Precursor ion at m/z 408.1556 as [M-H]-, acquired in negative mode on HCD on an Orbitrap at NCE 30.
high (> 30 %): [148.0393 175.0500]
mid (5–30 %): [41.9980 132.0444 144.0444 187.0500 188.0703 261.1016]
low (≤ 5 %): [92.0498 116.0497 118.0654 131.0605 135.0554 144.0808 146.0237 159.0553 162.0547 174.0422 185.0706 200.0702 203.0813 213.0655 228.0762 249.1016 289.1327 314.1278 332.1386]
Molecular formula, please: C22H23N3O5
Annotation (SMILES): COC(=O)C(Cc1ccccc1)NC(=O)CCC1NC(=O)c2ccccc2NC1=O
